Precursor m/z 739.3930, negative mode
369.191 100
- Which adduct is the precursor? [2M-H]-
- Composition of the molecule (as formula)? C20H26N4O3
- Looking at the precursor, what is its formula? C40H51N8O6-
- Instrument: Bruker timsTOF Pro 2
- CE: 60 eV
- CCS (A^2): 253.1
